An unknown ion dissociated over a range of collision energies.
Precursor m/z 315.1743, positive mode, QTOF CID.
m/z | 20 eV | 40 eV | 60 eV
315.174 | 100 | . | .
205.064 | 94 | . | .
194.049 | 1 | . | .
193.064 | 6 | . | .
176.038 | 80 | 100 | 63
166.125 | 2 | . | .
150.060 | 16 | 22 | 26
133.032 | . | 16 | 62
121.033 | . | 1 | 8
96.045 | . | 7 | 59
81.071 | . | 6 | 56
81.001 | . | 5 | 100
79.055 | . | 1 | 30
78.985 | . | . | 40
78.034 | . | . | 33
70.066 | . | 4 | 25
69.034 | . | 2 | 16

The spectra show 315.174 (C15H27N2O3S+) as the strongest signal at low energy, with 81.001 (CH5O2S+) taking its place at high energy.
{"adduct": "[M+H]+", "formula": "C15H26N2O3S", "smiles": "CS(=O)(=O)C1CCN(C(=O)NCCC2=CCCCCC2)C1"}
